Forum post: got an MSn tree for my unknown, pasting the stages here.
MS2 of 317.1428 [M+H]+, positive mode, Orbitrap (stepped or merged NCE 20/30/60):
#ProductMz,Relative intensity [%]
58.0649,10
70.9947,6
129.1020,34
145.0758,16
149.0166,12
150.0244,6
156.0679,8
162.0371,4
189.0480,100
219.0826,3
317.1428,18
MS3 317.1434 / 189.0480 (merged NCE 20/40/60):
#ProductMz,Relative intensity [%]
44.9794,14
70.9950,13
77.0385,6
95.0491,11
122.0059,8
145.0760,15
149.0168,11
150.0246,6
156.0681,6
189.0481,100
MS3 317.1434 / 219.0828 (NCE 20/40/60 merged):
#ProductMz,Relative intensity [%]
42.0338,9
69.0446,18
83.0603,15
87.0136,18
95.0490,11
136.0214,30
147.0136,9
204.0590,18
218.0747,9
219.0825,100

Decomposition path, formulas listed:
C16H21N4OS+, minus C6H12N2O gives C10H9N2S+
{"formula": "C16H20N4OS", "smiles": "CN1CCC(N(C)Cc2csc(Nc3ccccc3)n2)C1=O"}
